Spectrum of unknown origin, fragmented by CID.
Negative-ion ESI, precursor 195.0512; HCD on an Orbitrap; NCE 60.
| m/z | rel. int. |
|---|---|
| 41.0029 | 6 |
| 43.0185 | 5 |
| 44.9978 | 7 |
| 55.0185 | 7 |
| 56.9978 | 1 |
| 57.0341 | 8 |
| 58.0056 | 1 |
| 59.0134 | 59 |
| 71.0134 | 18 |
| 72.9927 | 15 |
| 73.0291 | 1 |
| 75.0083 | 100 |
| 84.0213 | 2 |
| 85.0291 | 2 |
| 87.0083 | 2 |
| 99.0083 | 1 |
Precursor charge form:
[M-H]-
Exact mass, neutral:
196.0583
Elemental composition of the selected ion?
C6H11O7-
Note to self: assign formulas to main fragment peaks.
75.0083 C2H3O3-; 72.9927 C2HO3-; 71.0134 C3H3O2-; 59.0134 C2H3O2-; 57.0341 C3H5O-
What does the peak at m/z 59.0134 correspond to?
C2H3O2-
Loss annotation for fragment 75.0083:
C4H8O4
Structurally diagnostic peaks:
59.0134 = acetate or sugar cross-ring ion
Give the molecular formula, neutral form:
C6H12O7
What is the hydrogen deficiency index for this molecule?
1
What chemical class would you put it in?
Carbohydrates and carbohydrate conjugates
Classify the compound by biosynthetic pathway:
Carbohydrates; Saccharides
Moieties:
carboxylic acid; alcohol
Can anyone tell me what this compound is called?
gluconic acid
Structure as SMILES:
C(O)(C(=O)O)C(O)C(O)C(O)CO
Taxa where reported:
Escherichia coli, Arabidopsis thaliana, Vicia faba and others
